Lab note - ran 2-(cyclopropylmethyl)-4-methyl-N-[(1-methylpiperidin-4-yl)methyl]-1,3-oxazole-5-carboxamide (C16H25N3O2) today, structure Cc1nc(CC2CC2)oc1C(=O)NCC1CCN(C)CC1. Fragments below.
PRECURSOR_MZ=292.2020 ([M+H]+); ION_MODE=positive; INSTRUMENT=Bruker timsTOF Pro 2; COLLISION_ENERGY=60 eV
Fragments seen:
136.0763 | 18 / 112.1126 | 100 / 110.0968 | 4 / 108.0810 | 12 / 94.0652 | 2 / 84.0812 | 8 / 83.0729 | 12 / 82.0656 | 20
CCS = 175.1
